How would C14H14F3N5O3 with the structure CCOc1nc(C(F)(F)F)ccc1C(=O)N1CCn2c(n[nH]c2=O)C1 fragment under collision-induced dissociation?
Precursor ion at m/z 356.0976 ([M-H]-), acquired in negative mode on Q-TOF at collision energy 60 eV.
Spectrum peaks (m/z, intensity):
Strong: m/z 162.017 [C6H3F3NO-]
Medium: m/z 187.013 [C7H2F3N2O-]	137.048	126.016 [C6H2F2N-]	98.036 [C3H4N3O-]
Weak: m/z 254.057	228.040	205.025 [C7H4F3N2O2-]	185.034 [C8H4F3N2-]	184.033	184.029	152.028	146.020 [C6H3F3N-]	122.039	107.037	68.995 [CF3-]
CCS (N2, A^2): 179.6
